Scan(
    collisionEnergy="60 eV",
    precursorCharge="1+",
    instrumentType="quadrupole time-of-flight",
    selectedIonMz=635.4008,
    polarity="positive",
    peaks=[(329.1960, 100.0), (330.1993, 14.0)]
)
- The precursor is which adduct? [2M+Na]+
- What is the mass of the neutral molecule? 306.2056
- Based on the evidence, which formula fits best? C16H26N4O2
